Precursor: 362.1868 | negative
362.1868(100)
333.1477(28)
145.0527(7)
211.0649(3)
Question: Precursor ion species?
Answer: [M-H]-
Question: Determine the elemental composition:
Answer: C22H25N3O2
Question: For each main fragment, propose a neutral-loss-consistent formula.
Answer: 333.1477 C20H19N3O2-; 145.0527 C9H7NO-
Question: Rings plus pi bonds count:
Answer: 12
Question: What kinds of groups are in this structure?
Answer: amide, benzene ring, pyridine, indole
Question: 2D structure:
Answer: CCOc1cccc2[nH]cc(CC(=O)NCC3(c4ccccn4)CCC3)c12
Question: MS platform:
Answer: Orbitrap ID-X
Question: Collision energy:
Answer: NCE 20%
